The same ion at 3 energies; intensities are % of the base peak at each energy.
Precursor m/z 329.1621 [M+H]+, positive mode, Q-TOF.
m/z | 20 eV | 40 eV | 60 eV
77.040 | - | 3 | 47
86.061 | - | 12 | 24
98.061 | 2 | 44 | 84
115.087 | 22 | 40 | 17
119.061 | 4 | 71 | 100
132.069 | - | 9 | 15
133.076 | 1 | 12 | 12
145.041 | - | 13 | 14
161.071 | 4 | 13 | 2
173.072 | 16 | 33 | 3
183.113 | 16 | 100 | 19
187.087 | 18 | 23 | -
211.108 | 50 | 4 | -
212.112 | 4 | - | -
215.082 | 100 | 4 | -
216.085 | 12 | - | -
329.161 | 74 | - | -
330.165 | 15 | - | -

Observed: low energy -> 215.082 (C12H11N2O2+) base peak; high energy -> 119.061 (C7H7N2+) base peak.
Question: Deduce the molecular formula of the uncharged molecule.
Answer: C17H20N4O3
Question: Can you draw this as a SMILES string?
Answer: NC(=O)C1CCN(C(=O)CCCc2nc(-c3ccccc3)no2)C1
